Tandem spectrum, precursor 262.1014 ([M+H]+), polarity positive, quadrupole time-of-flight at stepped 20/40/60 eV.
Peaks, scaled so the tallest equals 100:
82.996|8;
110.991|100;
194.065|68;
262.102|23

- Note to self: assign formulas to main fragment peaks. 194.065 C10H12NOS+; 110.991 C5H3OS+; 82.996 C4H3S+
- Empirical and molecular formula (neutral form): C13H15N3OS
- Calculate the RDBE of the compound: 8
- Compound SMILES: O=C(c1ccsc1)N1CCCC(n2ccnc2)C1
